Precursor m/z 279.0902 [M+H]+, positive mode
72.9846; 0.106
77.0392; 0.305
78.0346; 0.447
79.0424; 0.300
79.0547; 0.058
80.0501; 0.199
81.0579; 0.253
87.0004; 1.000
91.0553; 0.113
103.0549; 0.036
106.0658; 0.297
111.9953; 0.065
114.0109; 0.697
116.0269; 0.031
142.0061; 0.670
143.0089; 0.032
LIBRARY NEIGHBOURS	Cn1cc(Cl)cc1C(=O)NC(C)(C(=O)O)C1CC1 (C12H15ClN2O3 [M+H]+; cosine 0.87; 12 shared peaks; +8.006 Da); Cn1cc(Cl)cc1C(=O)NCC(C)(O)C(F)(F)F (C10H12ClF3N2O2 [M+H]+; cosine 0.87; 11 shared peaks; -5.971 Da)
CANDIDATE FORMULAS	C14H15ClN2O2 (+2.6 ppm), C6H13F3N4O5 (-3.2 ppm), C13H15N2O3P (+3.2 ppm), C20H10N2 (-5.3 ppm), C17H11FN2O (-9.4 ppm); 39 CHNOPSFCl formulas within 10 ppm
FORMULA	C14H15ClN2O2
RDBE	8
GROUPS	amide; alcohol; benzene ring; aryl chloride
SMILES	Cn1cc(Cl)cc1C(=O)Nc1ccc(CCO)cc1
INSTRUMENT	Bruker timsTOF Pro 2
COLLISION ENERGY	60 eV
CCS	168.9
